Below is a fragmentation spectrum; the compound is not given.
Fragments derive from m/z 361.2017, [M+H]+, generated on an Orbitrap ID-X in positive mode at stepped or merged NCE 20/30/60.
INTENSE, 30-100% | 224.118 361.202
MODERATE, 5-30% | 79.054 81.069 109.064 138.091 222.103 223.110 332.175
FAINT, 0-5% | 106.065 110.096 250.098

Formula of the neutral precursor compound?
C22H24N4O
Best-matching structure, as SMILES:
Cc1cccn2cc(-c3ccc(NC(=O)C4CC45CCNCC5)cc3)nc12
